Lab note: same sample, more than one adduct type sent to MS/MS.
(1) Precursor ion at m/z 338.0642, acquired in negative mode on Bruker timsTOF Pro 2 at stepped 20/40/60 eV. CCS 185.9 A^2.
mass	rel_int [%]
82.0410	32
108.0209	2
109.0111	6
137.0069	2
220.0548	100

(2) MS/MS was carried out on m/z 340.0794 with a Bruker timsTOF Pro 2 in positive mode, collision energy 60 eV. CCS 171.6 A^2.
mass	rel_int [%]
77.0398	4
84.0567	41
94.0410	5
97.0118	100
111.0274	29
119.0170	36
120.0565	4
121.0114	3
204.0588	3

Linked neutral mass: 339.0715 from 338.0642 as [M-H]-, 339.0721 from 340.0794 as [M+H]+
1. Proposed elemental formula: C14H17N3O3S2
2. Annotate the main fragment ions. from the [M-H]- precursor, 220.0548 C10H10N3OS-; 109.0111 C6H5S-; 82.0410 C3H4N3-
3. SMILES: O=C(CCc1ccsc1)Nc1ccnn1C1CCS(=O)(=O)C1
4. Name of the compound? N-[1-(1,1-dioxo-1lambda6-thiolan-3-yl)-1H-pyrazol-5-yl]-3-(thiophen-3-yl)propanamide
